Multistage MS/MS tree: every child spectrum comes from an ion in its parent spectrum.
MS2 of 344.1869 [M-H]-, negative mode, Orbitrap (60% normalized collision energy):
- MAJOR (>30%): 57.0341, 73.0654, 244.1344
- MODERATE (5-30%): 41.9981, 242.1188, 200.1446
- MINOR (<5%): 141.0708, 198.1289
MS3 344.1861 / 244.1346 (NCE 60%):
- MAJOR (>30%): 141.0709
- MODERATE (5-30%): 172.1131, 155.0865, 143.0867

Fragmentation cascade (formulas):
C20H26NO4-, minus C5H8O2 gives C15H18NO2-
Question: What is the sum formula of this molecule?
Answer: C20H27NO4
Question: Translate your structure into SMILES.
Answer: CC(C)(C)OC(=O)N1CCC2(CC1)CC(CC(=O)O)c1ccccc12
